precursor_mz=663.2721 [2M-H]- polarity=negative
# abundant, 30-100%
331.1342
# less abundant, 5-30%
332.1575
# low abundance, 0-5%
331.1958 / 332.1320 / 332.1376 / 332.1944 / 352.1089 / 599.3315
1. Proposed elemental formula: C17H21ClN4O
2. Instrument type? Bruker timsTOF Pro 2
3. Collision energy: 40 eV
4. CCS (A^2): 246.1
